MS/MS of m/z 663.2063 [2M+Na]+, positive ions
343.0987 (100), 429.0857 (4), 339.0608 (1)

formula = C15H14F2N4O2
instrument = Bruker timsTOF Pro 2
collision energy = 20 eV
ccs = 237.6
